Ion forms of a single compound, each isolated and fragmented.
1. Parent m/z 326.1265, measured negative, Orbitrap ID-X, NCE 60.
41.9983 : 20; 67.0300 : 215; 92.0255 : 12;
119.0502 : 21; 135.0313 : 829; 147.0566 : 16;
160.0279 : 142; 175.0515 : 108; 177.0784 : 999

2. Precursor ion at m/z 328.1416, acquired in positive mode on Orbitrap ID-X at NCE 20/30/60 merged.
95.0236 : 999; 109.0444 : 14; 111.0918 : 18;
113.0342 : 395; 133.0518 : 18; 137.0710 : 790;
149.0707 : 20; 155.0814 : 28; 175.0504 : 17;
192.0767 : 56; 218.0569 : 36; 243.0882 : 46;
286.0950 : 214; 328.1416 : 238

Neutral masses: 327.1338 from 326.1265 as [M-H]-, 327.1343 from 328.1416 as [M+H]+.
Question: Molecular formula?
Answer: C16H17N5O3
Question: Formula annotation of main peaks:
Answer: from the [M-H]- precursor, 175.0515 C9H7N2O2-, 160.0279 C8H4N2O2-, 67.0300 C3H3N2-
Question: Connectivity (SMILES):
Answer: COc1cccc(-c2nnc(NC(=O)c3ccnn3C(C)C)o2)c1
